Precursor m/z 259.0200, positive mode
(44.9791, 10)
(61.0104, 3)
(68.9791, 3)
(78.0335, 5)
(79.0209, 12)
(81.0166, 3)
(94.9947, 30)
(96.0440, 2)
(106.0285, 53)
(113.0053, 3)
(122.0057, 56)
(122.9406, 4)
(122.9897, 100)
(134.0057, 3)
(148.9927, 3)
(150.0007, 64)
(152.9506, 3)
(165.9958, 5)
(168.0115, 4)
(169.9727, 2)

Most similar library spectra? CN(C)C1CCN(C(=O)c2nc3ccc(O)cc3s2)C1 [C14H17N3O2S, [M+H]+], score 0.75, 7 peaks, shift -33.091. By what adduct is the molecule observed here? [M+H]+. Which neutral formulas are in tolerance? C12H6F4S (+0.3 ppm), C9H10N2O3S2 (-2.2 ppm), C8H5F2N4O2P (+3.5 ppm), C9H4F6O2 (+4.6 ppm); 23 CHNOPSFCl formulas within 5 ppm. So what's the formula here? C9H10N2O3S2. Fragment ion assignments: 150.0007 C7H4NOS+; 148.9927 C7H3NOS+; 122.0057 C6H4NS+. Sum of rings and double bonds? 6. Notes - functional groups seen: sulfonamide; benzene ring; thiazole. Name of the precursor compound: ethoxzolamide. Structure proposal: CCOc1ccc2nc(S(N)(=O)=O)sc2c1. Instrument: Orbitrap ID-X. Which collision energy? NCE 60%.
